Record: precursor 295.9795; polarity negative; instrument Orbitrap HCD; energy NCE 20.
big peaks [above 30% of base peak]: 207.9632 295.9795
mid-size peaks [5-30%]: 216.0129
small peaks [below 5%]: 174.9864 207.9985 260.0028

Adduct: [M-H]-
Formula: C9H9ClFNO5S
Fragments: 216.0129 C8H7FNO3S-
Groups: carboxylic acid; alcohol; sulfonamide; benzene ring; aryl fluoride; aryl chloride
Name: (2S)-3-(2-chloro-5-fluorobenzenesulfonamido)-2-hydroxypropanoic acid
Smiles: O=C(O)C(O)CNS(=O)(=O)c1cc(F)ccc1Cl
